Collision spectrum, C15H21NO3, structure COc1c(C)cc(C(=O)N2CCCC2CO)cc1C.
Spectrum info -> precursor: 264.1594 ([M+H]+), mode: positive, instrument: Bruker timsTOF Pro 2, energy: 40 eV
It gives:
mz: 77.040, height: 6, ion: C6H5+
mz: 79.055, height: 9
mz: 91.055, height: 9, ion: C7H7+
mz: 103.055, height: 6, ion: C8H7+
mz: 105.071, height: 51, ion: C8H9+
mz: 107.087, height: 3, ion: C8H11+
mz: 115.055, height: 2, ion: C9H7+
mz: 120.058, height: 5, ion: C8H8O+
mz: 135.081, height: 3, ion: C9H11O+
mz: 163.076, height: 100, ion: C10H11O2+
CCS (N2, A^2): 164.8
